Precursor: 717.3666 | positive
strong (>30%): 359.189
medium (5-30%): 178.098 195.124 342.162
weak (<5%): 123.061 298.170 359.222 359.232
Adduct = [2M+H]+
Formula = C19H23FN4O2
Fragments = 195.124 C9H15N4O+, 178.098 C9H12N3O+
Smiles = CC(CC(=O)N1CCC(c2nc(C(N)=O)c[nH]2)CC1)c1ccccc1F
Instrument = Bruker timsTOF Pro 2
Collision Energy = stepped 20/40/60 eV
Ccs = 257.0
